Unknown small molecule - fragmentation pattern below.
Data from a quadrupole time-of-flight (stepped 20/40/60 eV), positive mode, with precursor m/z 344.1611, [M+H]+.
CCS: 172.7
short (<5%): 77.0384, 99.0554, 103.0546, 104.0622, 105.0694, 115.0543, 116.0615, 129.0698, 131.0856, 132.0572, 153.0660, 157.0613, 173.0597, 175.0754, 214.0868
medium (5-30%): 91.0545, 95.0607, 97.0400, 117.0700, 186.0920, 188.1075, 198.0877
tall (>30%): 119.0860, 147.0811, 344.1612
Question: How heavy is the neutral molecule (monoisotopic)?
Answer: 343.1532
Question: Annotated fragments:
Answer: 198.0877 C8H12N3O3+, 188.1075 C12H14NO+, 186.0920 C12H12NO+, 147.0811 C10H11O+, 119.0860 C9H11+, 97.0400 C4H5N2O+, 95.0607 C5H7N2+, 91.0545 C7H7+
Question: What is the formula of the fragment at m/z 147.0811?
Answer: C10H11O+
Question: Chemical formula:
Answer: C18H21N3O4
Question: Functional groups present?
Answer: amide; benzene ring
Question: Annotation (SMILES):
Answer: C1C(OCc2nc(C)no2)CN1C(=O)C1Cc2cc(C)c(C)cc2O1
Question: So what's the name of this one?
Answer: 5-({[1-(5,6-dimethyl-2,3-dihydro-1-benzofuran-2-carbonyl)azetidin-3-yl]oxy}methyl)-3-methyl-1,2,4-oxadiazole
